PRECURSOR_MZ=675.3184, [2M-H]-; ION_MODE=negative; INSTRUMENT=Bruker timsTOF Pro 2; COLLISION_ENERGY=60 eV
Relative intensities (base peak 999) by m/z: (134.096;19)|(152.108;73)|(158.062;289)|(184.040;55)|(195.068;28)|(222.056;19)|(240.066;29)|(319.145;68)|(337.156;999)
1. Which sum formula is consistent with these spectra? C20H22N2O3
2. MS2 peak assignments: 337.156 C20H21N2O3-; 158.062 C10H8NO-; 152.108 C9H14NO-
3. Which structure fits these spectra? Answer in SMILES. CC(C)(C)c1cnc(CCC(=O)Nc2cccc3ccc(O)cc23)o1
